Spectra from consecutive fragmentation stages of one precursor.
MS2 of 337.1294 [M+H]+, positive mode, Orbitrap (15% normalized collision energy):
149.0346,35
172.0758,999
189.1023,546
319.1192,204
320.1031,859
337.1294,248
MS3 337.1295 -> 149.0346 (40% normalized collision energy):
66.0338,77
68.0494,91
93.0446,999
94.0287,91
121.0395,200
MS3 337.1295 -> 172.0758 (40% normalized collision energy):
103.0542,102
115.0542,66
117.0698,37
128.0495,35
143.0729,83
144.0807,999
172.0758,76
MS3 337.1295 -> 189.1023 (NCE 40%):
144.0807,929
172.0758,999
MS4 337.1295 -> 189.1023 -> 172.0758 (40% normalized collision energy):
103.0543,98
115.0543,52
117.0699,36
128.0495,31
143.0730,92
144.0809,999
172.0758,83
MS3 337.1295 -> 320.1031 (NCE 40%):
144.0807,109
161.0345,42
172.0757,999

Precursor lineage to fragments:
C18H17N4O3+ -(C11H12N2O)-> C7H5N2O2+
C18H17N4O3+ -(C7H7N3O2)-> C11H10NO+
C18H17N4O3+ -(C7H4N2O2)-> C11H13N2O+ -(H3N)-> C11H10NO+
C18H17N4O3+ -(H3N)-> C18H14N3O3+
Neutral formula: C18H16N4O3. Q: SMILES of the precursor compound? Cn1c(=O)c(CNC(=O)c2cccnc2C(N)=O)cc2ccccc21.
